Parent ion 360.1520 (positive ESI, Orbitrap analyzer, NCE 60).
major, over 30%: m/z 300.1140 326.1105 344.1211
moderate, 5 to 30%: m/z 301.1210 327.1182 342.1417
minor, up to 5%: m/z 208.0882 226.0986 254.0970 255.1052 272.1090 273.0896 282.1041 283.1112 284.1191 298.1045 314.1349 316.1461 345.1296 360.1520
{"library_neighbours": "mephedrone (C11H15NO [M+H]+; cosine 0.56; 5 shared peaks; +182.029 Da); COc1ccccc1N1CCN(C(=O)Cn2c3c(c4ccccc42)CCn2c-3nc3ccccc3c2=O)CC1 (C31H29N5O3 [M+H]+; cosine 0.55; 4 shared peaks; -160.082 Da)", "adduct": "[M+H]+", "formula": "C20H18BN3O3", "fragments": "344.1211 C19H15BN3O3+, 342.1417 C20H17BN3O2+, 326.1105 C19H13BN3O2+, 301.1210 C19H15N3O+, 300.1140 C19H14N3O+", "smiles": "COc1c(B(O)O)cccc1-c1nc2ccc3[nH]ncc3c2c2c1CCC2"}
